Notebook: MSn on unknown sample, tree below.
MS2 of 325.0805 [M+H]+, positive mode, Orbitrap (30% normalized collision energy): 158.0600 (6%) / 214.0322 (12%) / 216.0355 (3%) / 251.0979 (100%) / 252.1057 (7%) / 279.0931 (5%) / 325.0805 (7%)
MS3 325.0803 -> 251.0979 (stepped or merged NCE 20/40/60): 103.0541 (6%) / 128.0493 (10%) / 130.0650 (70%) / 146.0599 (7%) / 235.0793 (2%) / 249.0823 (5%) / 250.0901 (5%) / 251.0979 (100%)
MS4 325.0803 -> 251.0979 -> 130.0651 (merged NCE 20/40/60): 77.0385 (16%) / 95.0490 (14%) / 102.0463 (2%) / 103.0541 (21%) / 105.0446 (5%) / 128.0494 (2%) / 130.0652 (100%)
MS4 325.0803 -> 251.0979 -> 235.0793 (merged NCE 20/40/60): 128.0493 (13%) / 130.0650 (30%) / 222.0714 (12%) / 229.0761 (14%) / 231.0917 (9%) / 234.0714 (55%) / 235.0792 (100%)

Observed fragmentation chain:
C18H14FN2OS+ -(C2H2OS)-> C16H12FN2+ -(C7H4FN)-> C9H8N+
C18H14FN2OS+ -(C2H2OS)-> C16H12FN2+ -(H2N)-> C16H10FN+
- Predicted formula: C18H13FN2OS
- Which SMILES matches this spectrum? c1cc2ccccc2nc1C1SCC(=O)N1c1ccc(F)cc1
- Which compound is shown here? 3-(4-fluorophenyl)-2-(2-quinolinyl)-1,3-thiazolidin-4-one
